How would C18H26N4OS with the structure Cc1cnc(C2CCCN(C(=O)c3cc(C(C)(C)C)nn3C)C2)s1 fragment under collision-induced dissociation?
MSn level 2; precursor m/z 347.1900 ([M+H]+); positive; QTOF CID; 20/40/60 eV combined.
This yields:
109.040 | 5
112.022 | 5
121.076 | 7
122.084 | 10
165.103 | 100
166.069 | 16
209.075 | 24
347.191 | 74
Ion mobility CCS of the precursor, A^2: 190.0
